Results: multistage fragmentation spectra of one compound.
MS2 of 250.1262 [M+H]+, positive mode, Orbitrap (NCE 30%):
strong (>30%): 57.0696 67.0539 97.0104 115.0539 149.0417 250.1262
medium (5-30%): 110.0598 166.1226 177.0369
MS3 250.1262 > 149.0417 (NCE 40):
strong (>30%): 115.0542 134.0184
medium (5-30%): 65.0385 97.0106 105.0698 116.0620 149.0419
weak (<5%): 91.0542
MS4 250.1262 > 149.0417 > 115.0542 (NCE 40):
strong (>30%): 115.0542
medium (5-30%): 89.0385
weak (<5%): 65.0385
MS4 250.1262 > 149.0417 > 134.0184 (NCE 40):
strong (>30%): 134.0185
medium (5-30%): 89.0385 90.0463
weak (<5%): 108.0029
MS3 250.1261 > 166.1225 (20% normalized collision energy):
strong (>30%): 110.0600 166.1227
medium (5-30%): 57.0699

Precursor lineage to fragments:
C14H20NOS+ -(C5H11NO)-> C9H9S+ -(H2S)-> C9H7+
C14H20NOS+ -(C5H11NO)-> C9H9S+ -(CH3)-> C8H6S+
C14H20NOS+ -(C4H4S)-> C10H16NO+
FORMULA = C14H19NOS
SMILES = CC(C)CNC(=O)C=CC=CCc1cccs1
NAME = (2E,4E)-N-Isobutyl-6-(2-thienyl)hexa-2,4-dienamide
MAIN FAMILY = Asteraceae
